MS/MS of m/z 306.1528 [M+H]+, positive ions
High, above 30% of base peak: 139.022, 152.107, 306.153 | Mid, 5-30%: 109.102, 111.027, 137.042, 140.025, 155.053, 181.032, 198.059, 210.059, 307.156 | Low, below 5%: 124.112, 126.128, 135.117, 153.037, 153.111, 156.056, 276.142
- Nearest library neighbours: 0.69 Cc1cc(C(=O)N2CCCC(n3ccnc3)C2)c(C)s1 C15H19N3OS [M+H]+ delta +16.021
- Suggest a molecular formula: C17H23NO2S
- Product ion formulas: 198.059 C9H12NO2S+; 181.032 C9H9O2S+; 155.053 C8H11OS+; 152.107 C9H14NO+; 139.022 C7H7OS+; 137.042 C8H9S+; 111.027 C6H7S+; 109.102 C8H13+
- Annotated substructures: amide, thiophene
- Propose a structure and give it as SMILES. O=C(CC1OCCc2ccsc21)NCC1CCCC2CC12
- Identified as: N-({bicyclo[4.1.0]heptan-2-yl}methyl)-2-{4H,5H,7H-thieno[2,3-c]pyran-7-yl}acetamide
- Instrument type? Bruker timsTOF Pro 2
- Energy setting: 20 eV
- Collision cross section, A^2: 171.3
